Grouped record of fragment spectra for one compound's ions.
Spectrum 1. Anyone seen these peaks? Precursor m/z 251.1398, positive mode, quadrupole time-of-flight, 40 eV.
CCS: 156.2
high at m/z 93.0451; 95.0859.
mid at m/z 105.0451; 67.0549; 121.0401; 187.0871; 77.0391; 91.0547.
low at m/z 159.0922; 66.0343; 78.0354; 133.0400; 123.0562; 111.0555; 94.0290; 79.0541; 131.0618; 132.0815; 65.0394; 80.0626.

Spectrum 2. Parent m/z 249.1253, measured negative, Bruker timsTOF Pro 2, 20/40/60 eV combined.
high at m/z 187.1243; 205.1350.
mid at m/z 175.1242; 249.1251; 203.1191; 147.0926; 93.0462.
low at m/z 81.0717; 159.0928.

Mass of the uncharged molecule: 250.1325 from 251.1398 as [M+H]+, 250.1326 from 249.1253 as [M-H]-.
1. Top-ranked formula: C13H18N2O3
2. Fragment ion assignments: from the [M-H]- precursor, 205.1350 C12H17N2O-, 203.1191 C12H15N2O-, 187.1243 C12H15N2-, 175.1242 C11H15N2-, 147.0926 C9H11N2-
3. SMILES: O=C(O)c1cccc(NCC2(CCO)CCC2)n1
